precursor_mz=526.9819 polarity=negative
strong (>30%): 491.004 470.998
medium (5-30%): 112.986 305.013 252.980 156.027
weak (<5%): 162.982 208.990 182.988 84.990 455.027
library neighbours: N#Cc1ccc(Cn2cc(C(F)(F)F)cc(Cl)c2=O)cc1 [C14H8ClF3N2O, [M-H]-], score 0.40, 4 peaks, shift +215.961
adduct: [M+Cl]-
formula: C17H9ClF8N2O4
precursor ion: C17H9Cl2F8N2O4-
neutral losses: ClH (hydrogen chloride) to 491.004
rdbe: 10
class: Benzenoids / Phenol ethers
name: Novaluron
smiles: O=C(NC(=O)c1c(F)cccc1F)Nc1ccc(OC(F)(F)C(F)OC(F)(F)F)c(Cl)c1
instrument: Orbitrap ID-X
collision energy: NCE 15
